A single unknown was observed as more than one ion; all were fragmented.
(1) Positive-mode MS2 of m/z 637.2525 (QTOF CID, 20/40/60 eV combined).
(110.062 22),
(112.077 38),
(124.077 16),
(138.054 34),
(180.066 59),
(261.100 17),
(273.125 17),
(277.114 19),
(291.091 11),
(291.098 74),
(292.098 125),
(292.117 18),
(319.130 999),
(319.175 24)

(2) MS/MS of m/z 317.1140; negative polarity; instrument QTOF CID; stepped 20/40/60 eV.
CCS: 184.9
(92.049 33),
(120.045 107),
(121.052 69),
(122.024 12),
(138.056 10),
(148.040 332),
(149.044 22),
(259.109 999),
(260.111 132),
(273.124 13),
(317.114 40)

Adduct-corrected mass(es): 318.1226 from 637.2525 as [2M+H]+; 318.1213 from 317.1140 as [M-H]-.
What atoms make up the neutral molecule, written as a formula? C16H18N2O5
Fragment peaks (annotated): from the [2M+H]+ precursor, 319.130 C16H19N2O5+; 291.098 C14H15N2O5+; 180.066 C9H10NO3+; 138.054 C7H8NO2+; 112.077 C6H10NO+
Identify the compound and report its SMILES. Cc1cc(OCC(=O)O)ccc1NC(=O)Cc1c(C)noc1C
Give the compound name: 2-{4-[2-(3,5-dimethyl-1,2-oxazol-4-yl)acetamido]-3-methylphenoxy}acetic acid
